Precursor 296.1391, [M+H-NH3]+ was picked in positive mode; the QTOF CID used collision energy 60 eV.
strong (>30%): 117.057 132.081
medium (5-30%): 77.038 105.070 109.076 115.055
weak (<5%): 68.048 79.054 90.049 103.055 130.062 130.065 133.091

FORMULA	C17H20N4O2
NAME	2-[2-(3,5-dimethyl-1H-pyrazol-4-yl)acetyl]-1,2,3,4-tetrahydroisoquinoline-1-carboxamide
SMILES	Cc1n[nH]c(C)c1CC(=O)N1CCc2ccccc2C1C(N)=O
